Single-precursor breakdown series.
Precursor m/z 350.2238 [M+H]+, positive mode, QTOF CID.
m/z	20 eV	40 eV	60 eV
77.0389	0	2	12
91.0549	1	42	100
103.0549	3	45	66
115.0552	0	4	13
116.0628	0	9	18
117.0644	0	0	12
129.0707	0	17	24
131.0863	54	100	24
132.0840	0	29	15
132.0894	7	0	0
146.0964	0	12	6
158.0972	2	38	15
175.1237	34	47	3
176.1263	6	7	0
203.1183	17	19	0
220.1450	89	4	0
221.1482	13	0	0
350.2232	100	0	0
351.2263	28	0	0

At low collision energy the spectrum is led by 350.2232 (C22H28N3O+); at high energy, 91.0549 (C7H7+) takes over.
Fragments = 220.1450 C12H18N3O+; 203.1183 C12H15N2O+; 175.1237 C11H15N2+; 158.0972 C11H12N+; 146.0964 C10H12N+; 131.0863 C10H11+; 129.0707 C10H9+; 116.0628 C9H8+
Formula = C22H27N3O
Smiles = NC1CN(CC(=O)NC2(c3ccccc3)CCC2)CC1c1ccccc1
